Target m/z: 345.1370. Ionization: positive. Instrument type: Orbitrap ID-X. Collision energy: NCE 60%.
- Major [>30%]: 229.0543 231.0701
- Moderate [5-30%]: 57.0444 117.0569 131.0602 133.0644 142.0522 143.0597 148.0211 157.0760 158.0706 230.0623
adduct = [M+H]+
formula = C17H20N4O2S
smiles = CCOC(=O)C(CC)Sc1nnc(-c2c[nH]c3ccccc23)n1C
